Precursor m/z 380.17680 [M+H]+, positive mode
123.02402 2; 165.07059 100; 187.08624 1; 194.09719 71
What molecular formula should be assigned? C22H22FN3O2. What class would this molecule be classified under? Organic oxygen compounds > Organooxygen compounds > Carbonyl compounds. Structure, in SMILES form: C(CCC(=O)c1ccc(F)cc1)N1CC=C(n2c(=O)[nH]c3ccccc32)CC1. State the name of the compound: droperidol. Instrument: Orbitrap ID-X. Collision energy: NCE 30.
